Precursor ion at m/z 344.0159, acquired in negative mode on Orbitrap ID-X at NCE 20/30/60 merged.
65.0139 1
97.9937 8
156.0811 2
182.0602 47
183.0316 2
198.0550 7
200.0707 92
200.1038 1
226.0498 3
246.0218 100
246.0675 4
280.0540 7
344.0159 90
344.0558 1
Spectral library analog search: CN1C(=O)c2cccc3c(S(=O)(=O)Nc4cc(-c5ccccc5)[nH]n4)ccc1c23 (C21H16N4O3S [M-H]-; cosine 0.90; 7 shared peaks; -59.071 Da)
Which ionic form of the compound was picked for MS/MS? [M-H]-
Anyone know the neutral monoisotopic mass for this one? 345.0242
Candidate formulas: C14H13ClFNO4S (-1.8 ppm), C6H15Cl2F2N5O3S (-2.6 ppm), C15H11N3O3S2 (-2.9 ppm); 59 CHNOPSFCl formulas within 5 ppm
Elemental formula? C15H11N3O3S2
Functional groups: lactam; sulfonamide; benzene ring; thiazole
Top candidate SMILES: CN1C(=O)c2cccc3c(S(=O)(=O)Nc4nccs4)ccc1c23
